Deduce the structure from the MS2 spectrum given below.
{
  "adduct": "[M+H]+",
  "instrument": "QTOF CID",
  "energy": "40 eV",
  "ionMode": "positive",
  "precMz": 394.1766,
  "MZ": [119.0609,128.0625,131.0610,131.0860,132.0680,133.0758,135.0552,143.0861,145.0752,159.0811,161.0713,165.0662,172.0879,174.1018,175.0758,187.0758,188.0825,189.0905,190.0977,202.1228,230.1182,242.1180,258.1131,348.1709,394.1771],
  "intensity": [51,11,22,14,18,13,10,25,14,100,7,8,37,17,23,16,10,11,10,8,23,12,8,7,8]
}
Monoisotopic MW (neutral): 393.1689
What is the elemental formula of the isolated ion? C22H24N3O4+
Which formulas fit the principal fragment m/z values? 175.0758 C11H11O2+; 172.0879 C10H10N3+; 159.0811 C11H11O+; 143.0861 C11H11+; 119.0609 C7H7N2+
What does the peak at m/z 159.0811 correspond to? C11H11O+
Going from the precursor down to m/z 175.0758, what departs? C11H13N3O2
Neutral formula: C22H23N3O4
Calculate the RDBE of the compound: 13
Detected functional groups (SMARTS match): tertiary amine; aniline nitrogen; nitro; benzene ring; piperazine
SMILES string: Cc1ccc2c(CN3CCN(c4ccccc4[N+](=O)[O-])CC3)cc(=O)oc2c1C
